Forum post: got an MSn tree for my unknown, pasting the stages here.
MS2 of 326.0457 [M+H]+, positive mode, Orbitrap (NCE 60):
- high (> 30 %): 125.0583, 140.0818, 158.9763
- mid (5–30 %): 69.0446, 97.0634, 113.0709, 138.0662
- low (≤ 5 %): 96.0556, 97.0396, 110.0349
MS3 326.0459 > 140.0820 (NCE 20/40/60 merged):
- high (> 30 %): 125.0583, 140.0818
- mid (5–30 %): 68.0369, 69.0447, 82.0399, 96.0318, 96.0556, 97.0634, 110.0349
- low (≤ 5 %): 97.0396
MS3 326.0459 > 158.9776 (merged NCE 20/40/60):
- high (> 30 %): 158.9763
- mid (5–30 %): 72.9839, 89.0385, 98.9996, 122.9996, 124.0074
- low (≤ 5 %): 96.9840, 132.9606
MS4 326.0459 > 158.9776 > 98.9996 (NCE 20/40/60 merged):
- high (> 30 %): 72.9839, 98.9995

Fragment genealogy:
C14H14Cl2N3O2+ -(C8H4Cl2O)-> C6H10N3O+
Give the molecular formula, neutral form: C14H13Cl2N3O2. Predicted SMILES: COc1cnc(N(C)C(=O)Cc2c(Cl)cccc2Cl)nc1.
